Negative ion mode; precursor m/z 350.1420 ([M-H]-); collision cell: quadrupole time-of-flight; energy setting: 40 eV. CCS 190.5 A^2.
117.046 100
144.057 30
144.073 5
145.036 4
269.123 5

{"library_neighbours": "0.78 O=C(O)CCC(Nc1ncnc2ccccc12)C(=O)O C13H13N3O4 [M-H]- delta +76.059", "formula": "C19H18FN5O", "precursor_ion": "C19H17FN5O-", "fragments": "144.057 C8H6N3-, 117.046 C7H5N2-", "smiles": "O=C(Nc1c(F)cccc1N1CCCC1)c1ncn(-c2ccccc2)n1", "name": "N-[2-fluoro-6-(pyrrolidin-1-yl)phenyl]-1-phenyl-1H-1,2,4-triazole-3-carboxamide"}
